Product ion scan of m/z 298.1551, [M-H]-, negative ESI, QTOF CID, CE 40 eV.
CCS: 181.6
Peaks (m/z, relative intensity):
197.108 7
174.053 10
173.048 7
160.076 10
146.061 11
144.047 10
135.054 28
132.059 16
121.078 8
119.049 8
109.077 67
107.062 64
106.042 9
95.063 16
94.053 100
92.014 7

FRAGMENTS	135.054 C7H7N2O-, 109.077 C6H9N2-, 107.062 C6H7N2-, 95.063 C5H7N2-, 94.053 C5H6N2-
FORMULA	C17H21N3O2
GROUPS	amide; methoxy; benzene ring; pyrazole
SMILES	COc1cccc(C2CC2NC(=O)Cc2c(C)n[nH]c2C)c1
